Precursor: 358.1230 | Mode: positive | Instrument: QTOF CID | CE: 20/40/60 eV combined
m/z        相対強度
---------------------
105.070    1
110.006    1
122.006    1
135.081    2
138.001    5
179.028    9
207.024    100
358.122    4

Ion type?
[M+H]+
Exact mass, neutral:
357.1147
Best-fit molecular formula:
C18H19N3O3S
Identify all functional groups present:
amide, methoxy, benzene ring, thiophene, pyrimidine
Structural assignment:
COc1ccccc1CCNC(=O)c1sc2ncn(C)c(=O)c2c1C
